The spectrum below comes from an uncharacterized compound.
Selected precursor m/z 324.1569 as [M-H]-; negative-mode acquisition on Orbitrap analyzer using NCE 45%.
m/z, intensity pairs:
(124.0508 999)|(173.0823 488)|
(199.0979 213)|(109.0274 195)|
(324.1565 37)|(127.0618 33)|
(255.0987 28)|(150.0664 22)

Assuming [M-H]-, subtracting the adduct gives 324.1569 + 1.0073 = 325.1642 Da for the neutral.
Entry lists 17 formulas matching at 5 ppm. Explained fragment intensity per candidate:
C15H23N3O5 +1.2 ppm, 61%
C13H25F2N3O2S +1.9 ppm, 60%
C16H19N7O -2.9 ppm, 100%
C9H24N7O4P +4.4 ppm, 73%
Chosen: C16H19N7O. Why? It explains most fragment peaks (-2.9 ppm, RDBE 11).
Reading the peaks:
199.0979 C11H11N4-, loss of C5H7N3O
173.0823 C9H9N4-, loss of C7H9N3O
124.0508 C5H6N3O-, loss of C11H12N4
Suggested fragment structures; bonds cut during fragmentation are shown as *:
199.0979 *CCN(CC*)c1ncnc2cc(C)[nH]c12
124.0508 *N(*)c1cc(OC)ncn1
Note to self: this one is COc1cc(N2CCN(c3ncnc4cc(C)[nH]c34)CC2)ncn1, C16H19N7O.
